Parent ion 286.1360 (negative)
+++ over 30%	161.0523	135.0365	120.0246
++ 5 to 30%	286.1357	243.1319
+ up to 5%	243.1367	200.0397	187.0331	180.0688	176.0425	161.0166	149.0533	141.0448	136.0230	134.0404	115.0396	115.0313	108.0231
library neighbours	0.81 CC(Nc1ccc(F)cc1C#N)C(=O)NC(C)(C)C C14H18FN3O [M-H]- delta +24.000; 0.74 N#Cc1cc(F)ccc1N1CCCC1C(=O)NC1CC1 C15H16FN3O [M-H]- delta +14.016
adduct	[M-H]-
neutral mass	287.1434
formula	C16H18FN3O
groups	amide, aniline nitrogen, nitrile, benzene ring, pyrrolidine, aryl fluoride
smiles	N#Cc1c(F)cccc1N1C(C(N)=O)CC2CCCCC21
instrument	Bruker timsTOF Pro 2
collision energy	40 eV
ccs	166.2
